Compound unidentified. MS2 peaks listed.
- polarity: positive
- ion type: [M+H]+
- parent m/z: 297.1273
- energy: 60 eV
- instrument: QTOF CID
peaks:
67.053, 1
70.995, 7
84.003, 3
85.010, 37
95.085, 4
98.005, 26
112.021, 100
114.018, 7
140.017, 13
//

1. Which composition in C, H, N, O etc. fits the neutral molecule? C14H20N2O3S
2. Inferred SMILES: CC1CCC(NC(=O)CCc2cscn2)(C(=O)O)CC1
